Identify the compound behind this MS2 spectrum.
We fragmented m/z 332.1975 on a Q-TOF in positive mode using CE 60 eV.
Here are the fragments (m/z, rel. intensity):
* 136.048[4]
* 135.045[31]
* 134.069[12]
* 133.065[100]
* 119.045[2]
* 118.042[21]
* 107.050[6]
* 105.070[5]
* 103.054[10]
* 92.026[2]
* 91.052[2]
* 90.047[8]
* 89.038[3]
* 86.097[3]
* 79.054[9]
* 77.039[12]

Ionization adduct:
[M+H]+
What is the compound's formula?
C18H25N3O3
Structure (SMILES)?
CCN(CC)C(=O)CN(C)Cc1ncc(-c2ccc(OC)cc2)o1
